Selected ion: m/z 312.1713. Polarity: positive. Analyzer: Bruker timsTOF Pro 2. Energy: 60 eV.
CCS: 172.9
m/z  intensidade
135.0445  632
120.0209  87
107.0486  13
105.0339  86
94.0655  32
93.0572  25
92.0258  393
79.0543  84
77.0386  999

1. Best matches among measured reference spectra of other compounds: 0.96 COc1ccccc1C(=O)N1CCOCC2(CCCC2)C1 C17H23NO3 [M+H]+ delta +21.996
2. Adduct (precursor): [M+H]+
3. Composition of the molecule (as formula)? C18H21N3O2
4. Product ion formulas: 135.0445 C8H7O2+, 105.0339 C7H5O+, 94.0655 C6H8N+, 79.0543 C6H7+, 77.0386 C6H5+
5. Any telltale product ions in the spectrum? 135.0445 = methylenedioxybenzyl or methoxybenzoyl; 105.0339 = benzoyl; 77.0386 = phenyl
6. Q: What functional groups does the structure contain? amide; methoxy; tertiary amine; benzene ring; pyridine; piperazine
7. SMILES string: COc1ccccc1C(=O)N1CCN(Cc2cccnc2)CC1
